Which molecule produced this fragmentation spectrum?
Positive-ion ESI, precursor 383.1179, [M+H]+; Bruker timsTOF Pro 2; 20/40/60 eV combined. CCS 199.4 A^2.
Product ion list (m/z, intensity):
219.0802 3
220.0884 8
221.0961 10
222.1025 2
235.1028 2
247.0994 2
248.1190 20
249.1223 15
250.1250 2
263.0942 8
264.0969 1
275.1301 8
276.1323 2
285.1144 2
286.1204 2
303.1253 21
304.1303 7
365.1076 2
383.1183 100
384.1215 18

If [M+H]+ is correct, the neutral compound is 383.1179 - 1.0073 = 382.1106 Da.
With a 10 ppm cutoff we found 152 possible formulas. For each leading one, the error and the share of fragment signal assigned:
C12H24ClN6O2PS -0.4 ppm, 83%
C16H19FN4O4S -1.3 ppm, 84%
C10H20FN8O3PS +1.4 ppm, 86%
C19H18N4O3S +1.7 ppm, 86%
C17H23N2O4PS -2.6 ppm, 84%
Equal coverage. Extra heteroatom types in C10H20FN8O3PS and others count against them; C19H18N4O3S stands (+1.7 ppm, RDBE 13).
MS2 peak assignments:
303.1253 C18H15N4O+, loss of CH4O2S
275.1301 C17H15N4+, loss of C2H4O3S
263.0942 C15H11N4O+, loss of C4H8O2S
220.0884 C14H10N3+, loss of C5H9NO3S
Formula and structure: C19H18N4O3S; CS(=O)(=O)c1ccc2ncnc(Nc3cccc(N4CCCC4=O)c3)c2c1
